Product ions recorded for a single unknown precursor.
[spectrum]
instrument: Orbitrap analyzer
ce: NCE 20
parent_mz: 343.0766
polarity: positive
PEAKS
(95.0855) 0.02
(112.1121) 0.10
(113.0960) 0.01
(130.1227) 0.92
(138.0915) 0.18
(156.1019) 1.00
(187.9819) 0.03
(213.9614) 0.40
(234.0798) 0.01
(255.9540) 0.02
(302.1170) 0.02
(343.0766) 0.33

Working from [M+H]+: M = 343.0766 - 1.0073 = 342.0693 Da.
Elemental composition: C13H19BrN4O2, +0.5 ppm, RDBE 6.
Reading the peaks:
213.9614 C6H5BrN3O+, loss of C7H15NO
156.1019 C8H14NO2+, loss of C5H6BrN3
138.0915 C8H12NO+, loss of C5H8BrN3O
130.1227 C7H16NO+, loss of C6H4BrN3O
112.1121 C7H14N+, loss of C6H6BrN3O2
All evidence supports C13H19BrN4O2 with the connectivity CC1(C)CN(C(=O)NCc2ncc(Br)cn2)CCC1O.
